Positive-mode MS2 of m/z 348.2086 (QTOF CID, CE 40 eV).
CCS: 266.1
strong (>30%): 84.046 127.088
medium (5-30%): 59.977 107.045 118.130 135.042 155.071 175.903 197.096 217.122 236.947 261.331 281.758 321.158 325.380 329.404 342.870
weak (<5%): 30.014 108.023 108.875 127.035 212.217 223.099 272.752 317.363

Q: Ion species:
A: [M+H]+
Q: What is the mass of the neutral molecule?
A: 347.2009
Q: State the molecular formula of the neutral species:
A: C19H26FN3O2
Q: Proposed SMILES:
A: Cc1cc(CN(C)C(=O)NC(CC(C)(C)C)c2ccc(F)cc2)no1
